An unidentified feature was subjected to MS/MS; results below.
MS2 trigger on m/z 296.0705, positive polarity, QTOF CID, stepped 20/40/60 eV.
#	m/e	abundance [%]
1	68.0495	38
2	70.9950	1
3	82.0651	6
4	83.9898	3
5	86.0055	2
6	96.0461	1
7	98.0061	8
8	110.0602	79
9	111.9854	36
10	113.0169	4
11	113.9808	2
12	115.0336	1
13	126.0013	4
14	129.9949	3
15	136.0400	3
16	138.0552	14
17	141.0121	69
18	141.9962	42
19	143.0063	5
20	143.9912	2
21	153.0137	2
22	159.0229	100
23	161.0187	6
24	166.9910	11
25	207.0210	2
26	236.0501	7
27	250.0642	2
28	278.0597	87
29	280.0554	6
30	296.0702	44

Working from [M+H]+: M = 296.0705 - 1.0073 = 295.0632 Da.
At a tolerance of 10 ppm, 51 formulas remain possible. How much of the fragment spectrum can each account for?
C12H13N3O4S +1.9 ppm, 97%
C9H14FN3O5S -2.0 ppm, 97%
C7H8F3N7O3 -2.9 ppm, 89%
C8H12F2N5O3P -4.6 ppm, 97%
C7H14ClN7O2S +4.8 ppm, 97%
Fragment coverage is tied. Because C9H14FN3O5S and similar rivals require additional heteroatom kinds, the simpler C12H13N3O4S is chosen (+1.9 ppm; RDBE 8).
Key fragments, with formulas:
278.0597 C12H12N3O3S+, loss of water (H2O)
159.0229 C5H7N2O2S+, loss of C7H7NO2
141.9962 C5H4NO2S+, loss of C7H10N2O2
141.0121 C5H5N2OS+, loss of C7H9NO3
111.9854 C4H2NOS+, loss of C8H12N2O3
110.0602 C6H8NO+, loss of C6H6N2O3S
68.0495 C4H6N+, loss of C8H8N2O4S
These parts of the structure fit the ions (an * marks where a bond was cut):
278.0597 *C(=O)c1csc(CNC(=O)Cc2c(C)noc2C)n1
159.0229 *NCc1nc(C(=O)O)cs1
141.9962 *Cc1nc(C(=O)O)cs1
111.9854 *C(=O)c1csc(*)n1
Formula C12H13N3O4S - structure Cc1noc(C)c1CC(=O)NCc1nc(C(=O)O)cs1.
